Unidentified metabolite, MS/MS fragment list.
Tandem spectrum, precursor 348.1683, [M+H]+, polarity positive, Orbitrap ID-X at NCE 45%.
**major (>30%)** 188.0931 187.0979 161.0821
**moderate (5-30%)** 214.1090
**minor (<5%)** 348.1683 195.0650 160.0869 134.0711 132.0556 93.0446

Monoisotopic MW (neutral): 347.1607
Annotate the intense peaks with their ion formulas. 188.0931 C9H10N5+, 187.0979 C10H11N4+, 161.0821 C8H9N4+
Q: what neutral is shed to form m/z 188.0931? C8H8N4
Anyone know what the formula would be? C17H17N9
Sum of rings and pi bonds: 14
Q: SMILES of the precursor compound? c1cnn(-c2cc(N3CCN(c4nccn5nccc45)CC3)ncn2)c1
What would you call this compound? 4-(1H-pyrazol-1-yl)-6-(4-{pyrazolo[1,5-a]pyrazin-4-yl}piperazin-1-yl)pyrimidine
